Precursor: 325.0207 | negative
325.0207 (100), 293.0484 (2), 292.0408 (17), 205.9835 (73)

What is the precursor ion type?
[M-H]-
Molecular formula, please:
C17H11ClN2OS
Annotated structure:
O=c1nc(Cc2csc3ccc(Cl)cc23)[nH]c2ccccc12
Instrument:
Orbitrap ID-X, MSn scans merged into one pseudo-MS2
Energy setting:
merged NCE 20/40/60
